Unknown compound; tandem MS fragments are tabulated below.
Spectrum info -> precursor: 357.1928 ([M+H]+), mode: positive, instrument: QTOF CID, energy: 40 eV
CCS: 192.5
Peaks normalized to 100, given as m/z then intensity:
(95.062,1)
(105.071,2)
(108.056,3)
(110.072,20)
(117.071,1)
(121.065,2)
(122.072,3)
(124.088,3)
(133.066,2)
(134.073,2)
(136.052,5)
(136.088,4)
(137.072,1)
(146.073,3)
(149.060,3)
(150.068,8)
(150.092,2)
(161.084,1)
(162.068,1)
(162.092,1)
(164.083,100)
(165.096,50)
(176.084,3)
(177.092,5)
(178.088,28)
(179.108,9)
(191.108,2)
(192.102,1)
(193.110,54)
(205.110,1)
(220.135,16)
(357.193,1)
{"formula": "C19H24N4O3", "smiles": "COc1cc2c(cc1OC)CN(C1CCN(c3cnn(C)c3)C1=O)CC2", "name": "3-(6,7-dimethoxy-1,2,3,4-tetrahydroisoquinolin-2-yl)-1-(1-methyl-1H-pyrazol-4-yl)pyrrolidin-2-one"}
